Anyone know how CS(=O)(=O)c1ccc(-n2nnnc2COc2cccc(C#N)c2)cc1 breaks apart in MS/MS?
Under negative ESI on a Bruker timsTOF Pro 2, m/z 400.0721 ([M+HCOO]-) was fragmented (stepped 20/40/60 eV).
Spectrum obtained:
FAINT [<5%] at m/z 231.0565.
MODERATE [5-30%] at m/z 354.0657 [C16H12N5O3S-], 311.0491, 232.0636, 207.0233, 195.0229.
INTENSE [>30%] at m/z 118.0302 [C7H4NO-].
Collision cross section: 183.8
